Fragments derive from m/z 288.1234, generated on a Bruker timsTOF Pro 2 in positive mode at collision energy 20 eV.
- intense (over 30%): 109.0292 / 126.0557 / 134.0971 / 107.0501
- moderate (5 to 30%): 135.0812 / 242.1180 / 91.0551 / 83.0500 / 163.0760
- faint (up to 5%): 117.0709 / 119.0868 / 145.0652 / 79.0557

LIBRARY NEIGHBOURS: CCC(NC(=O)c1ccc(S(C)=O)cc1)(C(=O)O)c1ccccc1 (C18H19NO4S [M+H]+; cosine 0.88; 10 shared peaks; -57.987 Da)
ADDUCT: [M+H]+
FORMULA: C16H17NO4
FRAGMENTS: 134.0971 C9H12N+, 126.0557 C6H8NO2+, 109.0292 C6H5O2+
NAME: 2-[(5-methylfuran-3-yl)formamido]-2-phenylbutanoic acid
SMILES: CCC(NC(=O)c1coc(C)c1)(C(=O)O)c1ccccc1
